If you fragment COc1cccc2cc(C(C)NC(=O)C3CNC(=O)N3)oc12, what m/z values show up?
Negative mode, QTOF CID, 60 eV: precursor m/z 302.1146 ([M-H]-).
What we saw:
[
- 200.0735 <7%>
- 175.0657 <9%>
- 174.0549 <40%>
- 173.0487 <7%>
- 160.0393 <39%>
- 159.0450 <57%>
- 159.0326 <16%>
- 158.0794 <5%>
- 158.0391 <26%>
- 134.0362 <42%>
- 132.0222 <100%>
- 130.0433 <15%>
- 128.0497 <6%>
- 128.0458 <7%>
- 123.0552 <7%>
- 117.0447 <4%>
- 116.0492 <4%>
- 104.0252 <24%>
- 99.0197 <24%>
- 98.0121 <9%>
]
